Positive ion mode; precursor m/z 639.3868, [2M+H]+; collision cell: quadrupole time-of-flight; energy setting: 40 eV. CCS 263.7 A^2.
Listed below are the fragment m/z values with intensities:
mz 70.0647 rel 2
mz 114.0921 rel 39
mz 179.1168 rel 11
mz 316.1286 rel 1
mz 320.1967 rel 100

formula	C17H25N3O3
groups	amide; secondary amine; benzene ring
smiles	CC(C)C(=O)Nc1ccc(NC(=O)CNCC2CCCO2)cc1
